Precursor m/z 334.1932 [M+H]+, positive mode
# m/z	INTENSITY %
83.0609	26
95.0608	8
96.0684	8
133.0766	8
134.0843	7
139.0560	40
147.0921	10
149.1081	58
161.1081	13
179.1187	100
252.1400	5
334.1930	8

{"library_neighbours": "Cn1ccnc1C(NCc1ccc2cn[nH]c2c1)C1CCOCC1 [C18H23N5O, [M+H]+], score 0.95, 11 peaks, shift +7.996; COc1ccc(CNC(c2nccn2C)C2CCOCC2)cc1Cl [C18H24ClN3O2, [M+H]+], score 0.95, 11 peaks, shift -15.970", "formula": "C18H24FN3O2", "smiles": "COc1ccc(CNC(c2nccn2C)C2CCOCC2)cc1F", "instrument": "Bruker timsTOF Pro 2", "collision_energy": "stepped 20/40/60 eV", "ccs": "176.2"}
